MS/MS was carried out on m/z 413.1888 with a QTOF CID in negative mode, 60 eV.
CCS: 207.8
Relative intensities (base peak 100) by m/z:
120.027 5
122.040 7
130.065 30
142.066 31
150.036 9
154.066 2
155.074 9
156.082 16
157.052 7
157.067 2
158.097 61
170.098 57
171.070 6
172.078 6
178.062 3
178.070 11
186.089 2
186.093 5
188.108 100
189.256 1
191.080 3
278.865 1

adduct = [M+HCOO]-
formula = C22H25FN2O2
smiles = CC(C(=O)NCc1ccc(F)cc1)N1CC2(CCOCC2)c2ccccc21
